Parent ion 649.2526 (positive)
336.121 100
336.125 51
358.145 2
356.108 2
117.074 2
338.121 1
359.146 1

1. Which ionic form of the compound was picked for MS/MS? [2M+Na]+
2. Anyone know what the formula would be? C18H19NO4
3. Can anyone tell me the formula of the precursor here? C36H38N2NaO8+
4. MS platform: Bruker timsTOF Pro 2
5. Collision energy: 40 eV
6. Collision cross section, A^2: 253.8
